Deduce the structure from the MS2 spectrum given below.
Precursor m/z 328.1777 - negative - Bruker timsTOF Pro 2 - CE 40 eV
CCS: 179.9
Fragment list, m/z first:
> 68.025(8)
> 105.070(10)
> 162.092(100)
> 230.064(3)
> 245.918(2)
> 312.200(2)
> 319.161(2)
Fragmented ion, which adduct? [M-H]-
Which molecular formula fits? C17H23N5O2
Structure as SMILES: C1N(CC(=O)NCc2cccc(C)c2)CCC1(O)Cn1ccnn1
Exam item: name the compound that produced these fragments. 2-{3-hydroxy-3-[(1H-1,2,3-triazol-1-yl)methyl]pyrrolidin-1-yl}-N-[(3-methylphenyl)methyl]acetamide
